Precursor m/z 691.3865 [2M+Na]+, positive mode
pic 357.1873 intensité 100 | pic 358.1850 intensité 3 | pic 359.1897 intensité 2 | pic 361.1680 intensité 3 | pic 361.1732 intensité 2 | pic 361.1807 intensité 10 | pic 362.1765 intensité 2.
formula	C15H25F3N4O
fragments	357.1873 C15H25F3N4NaO+
rdbe	4
instrument	Bruker timsTOF Pro 2
collision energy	stepped 20/40/60 eV
ccs	267.6
